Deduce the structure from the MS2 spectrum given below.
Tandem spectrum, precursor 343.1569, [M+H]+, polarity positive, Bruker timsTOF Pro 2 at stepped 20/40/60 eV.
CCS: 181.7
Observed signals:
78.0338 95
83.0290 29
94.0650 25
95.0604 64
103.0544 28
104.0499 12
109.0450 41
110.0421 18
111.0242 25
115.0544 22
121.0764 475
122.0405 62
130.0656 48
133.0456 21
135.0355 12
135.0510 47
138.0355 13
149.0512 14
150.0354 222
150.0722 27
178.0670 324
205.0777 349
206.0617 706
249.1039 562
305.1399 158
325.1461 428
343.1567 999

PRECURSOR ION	C18H20FN4O2+
NEUTRAL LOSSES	H2O (water) to 325.1461
FORMULA	C18H19FN4O2
SMILES	O=C(NCCNc1ccccn1)c1cc(N2CCCC2=O)ccc1F
NAME	2-fluoro-5-(2-oxopyrrolidin-1-yl)-N-{2-[(pyridin-2-yl)amino]ethyl}benzamide
